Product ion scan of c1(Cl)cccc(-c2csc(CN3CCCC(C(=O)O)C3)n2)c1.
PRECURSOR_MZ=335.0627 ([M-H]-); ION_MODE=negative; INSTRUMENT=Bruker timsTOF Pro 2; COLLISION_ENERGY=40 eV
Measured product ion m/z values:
158.007;5.4 (C9H4NS-), 166.974;25.5, 193.984;100.0 (C9H5ClNS-)
Ion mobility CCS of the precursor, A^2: 192.0
